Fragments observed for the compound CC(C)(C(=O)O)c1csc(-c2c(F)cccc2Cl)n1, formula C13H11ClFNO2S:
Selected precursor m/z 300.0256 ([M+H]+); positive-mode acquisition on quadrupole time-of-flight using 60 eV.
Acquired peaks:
97.0111 100
84.0035 72
156.0016 50
65.0396 40
254.0198 25 C12H10ClFNS+
99.0268 24
135.9952 17
70.9958 13
172.9626 11
164.0015 10
120.0250 8
143.0065 7
237.9884 6 C11H6ClFNS+
100.0188 6
208.0329 4
124.0234 4
204.0274 3 C11H7FNS+
174.0716 3
199.0445 3 C12H9NS+
198.0383 3
